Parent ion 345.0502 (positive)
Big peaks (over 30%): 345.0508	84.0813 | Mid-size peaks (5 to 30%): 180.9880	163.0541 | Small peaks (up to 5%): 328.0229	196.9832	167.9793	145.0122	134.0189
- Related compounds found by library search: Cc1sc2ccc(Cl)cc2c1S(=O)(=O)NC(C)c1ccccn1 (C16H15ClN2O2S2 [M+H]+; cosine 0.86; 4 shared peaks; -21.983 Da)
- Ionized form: [M+H]+
- Formula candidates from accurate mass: C12H13F4O5P (-2.2 ppm), C14H17ClN2O2S2 (+2.7 ppm), C10H17ClN2O7S (-4.6 ppm), C17H13O6P (-6.0 ppm), C18H9N4O2P (-9.8 ppm); 136 CHNOPSFCl formulas within 10 ppm
- Determine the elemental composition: C14H17ClN2O2S2
- Annotate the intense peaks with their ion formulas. 180.9880 C9H6ClS+, 84.0813 C5H10N+
- Key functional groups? secondary amine, sulfonamide, benzene ring, piperidine, thiophene, aryl chloride
- Translate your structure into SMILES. Cc1sc2ccc(Cl)cc2c1S(=O)(=O)NC1CCCNC1
- Instrument: Bruker timsTOF Pro 2
- Collision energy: stepped 20/40/60 eV
- CCS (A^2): 177.3
